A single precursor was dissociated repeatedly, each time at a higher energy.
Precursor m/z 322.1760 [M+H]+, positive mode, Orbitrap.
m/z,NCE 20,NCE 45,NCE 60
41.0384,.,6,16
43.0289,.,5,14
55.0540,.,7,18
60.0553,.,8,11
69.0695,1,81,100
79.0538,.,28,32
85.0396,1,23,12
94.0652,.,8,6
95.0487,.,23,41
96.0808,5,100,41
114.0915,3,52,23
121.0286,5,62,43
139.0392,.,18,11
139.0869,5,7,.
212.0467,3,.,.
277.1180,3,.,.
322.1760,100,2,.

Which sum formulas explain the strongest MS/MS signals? 139.0392 C7H7O3+, 121.0286 C7H5O2+, 96.0808 C6H10N+, 43.0289 CH3N2+, 41.0384 C3H5+. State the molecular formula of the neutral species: C16H23N3O4. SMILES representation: CCOC(=O)c1ccc(OC(=O)CCCCCN=C(N)N)cc1. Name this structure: gabexate.
